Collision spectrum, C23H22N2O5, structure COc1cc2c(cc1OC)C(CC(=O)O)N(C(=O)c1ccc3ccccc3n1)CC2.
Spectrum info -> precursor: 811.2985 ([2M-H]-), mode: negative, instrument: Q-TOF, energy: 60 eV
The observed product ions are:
Product m/z:
128.050, 142.066, 147.045, 171.056, 177.092, 204.103, 361.156, 405.146
I(rel):
3, 8, 4, 5, 9, 3, 100, 7
label:
C9H6N-, C10H8N-, C9H7O2-, C10H7N2O-, C11H13O2-, C12H14NO2-, C22H21N2O3-, C23H21N2O5-
Ion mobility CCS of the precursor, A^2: 268.2
